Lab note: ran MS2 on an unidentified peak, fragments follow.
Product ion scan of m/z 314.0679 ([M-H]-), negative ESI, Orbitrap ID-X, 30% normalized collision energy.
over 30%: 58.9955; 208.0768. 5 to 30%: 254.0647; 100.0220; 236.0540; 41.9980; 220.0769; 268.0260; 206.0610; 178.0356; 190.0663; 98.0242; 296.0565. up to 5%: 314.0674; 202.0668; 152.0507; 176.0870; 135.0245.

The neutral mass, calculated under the [M-H]- assumption, is 314.0679 + 1.0073 = 315.0752 Da.
27 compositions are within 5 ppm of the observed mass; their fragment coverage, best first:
C14H18FNO2S2 -3.6 ppm, 100%
C14H15F2NO3S +3.5 ppm, 91%
C7H15F2N7OS2 +1.3 ppm, 78%
C9H19ClFN5S2 -0.8 ppm, 75%
C9H13N7O4S +0.6 ppm, 63%
Formula C14H18FNO2S2 matches the most product ion signal (-3.6 ppm, 6 rings plus double bonds).
Fragment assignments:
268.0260 C12H11FNOS2-, loss of C2H6O
254.0647 C12H13FNO2S-, loss of C2H4S
236.0540 C12H11FNOS-, loss of C2H6OS
220.0769 C12H11FNO2-, loss of C2H6S2
178.0356 C6H12NOS2-, loss of C8H5FO
100.0220 C4H6NS-, loss of C10H11FO2S
98.0242 C4H4NO2-, loss of C10H13FS2
58.9955 C2H3S-, loss of C12H14FNO2S
41.9980 CNO-, loss of C13H17FOS2; cyanate
Formula C14H18FNO2S2 - structure O=C(Cc1ccc(F)cc1)NCC1(O)CSCCSC1.
